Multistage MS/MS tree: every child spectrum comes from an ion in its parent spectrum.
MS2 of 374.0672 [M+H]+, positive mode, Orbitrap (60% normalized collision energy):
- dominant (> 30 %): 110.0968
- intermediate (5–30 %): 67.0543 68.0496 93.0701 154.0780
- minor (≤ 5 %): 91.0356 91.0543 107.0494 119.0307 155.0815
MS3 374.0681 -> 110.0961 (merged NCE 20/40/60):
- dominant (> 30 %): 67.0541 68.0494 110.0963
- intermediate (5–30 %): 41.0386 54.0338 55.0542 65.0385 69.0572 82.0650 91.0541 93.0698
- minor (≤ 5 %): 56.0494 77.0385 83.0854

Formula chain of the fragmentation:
C15H19BrF2N3O+ -(C8H7BrF2N2O)-> C7H12N+
Empirical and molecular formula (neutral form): C15H18BrF2N3O
In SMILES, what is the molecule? O=C(C1CC(F)(F)C1)N1C2CCC1CC(n1cc(Br)cn1)C2
